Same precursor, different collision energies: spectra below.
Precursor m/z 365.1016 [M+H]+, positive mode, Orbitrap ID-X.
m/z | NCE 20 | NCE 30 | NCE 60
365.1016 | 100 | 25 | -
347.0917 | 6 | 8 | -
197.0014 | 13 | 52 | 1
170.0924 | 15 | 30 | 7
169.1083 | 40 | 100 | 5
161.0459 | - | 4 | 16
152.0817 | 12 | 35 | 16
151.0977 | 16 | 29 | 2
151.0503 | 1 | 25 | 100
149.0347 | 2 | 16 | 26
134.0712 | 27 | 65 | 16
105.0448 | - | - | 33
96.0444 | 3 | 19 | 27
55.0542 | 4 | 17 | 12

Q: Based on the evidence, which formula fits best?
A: C14H16N6O4S
Q: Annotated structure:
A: O=c1[nH]c2ccc(S(=O)(=O)NCc3nc(C4CCCO4)n[nH]3)cc2[nH]1
